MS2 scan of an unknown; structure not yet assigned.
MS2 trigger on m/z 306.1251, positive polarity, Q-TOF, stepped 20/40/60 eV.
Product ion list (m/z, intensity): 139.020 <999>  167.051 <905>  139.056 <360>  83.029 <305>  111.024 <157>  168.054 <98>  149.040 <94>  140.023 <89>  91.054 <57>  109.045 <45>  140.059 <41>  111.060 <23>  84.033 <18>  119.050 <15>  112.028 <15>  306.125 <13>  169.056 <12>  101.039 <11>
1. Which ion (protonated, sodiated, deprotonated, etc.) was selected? [M+H]+
2. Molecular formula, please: C15H16FN3O3
3. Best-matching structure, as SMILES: c1cc(F)c(OCC)c(C(=O)NCc2nc(C3CC3)no2)c1
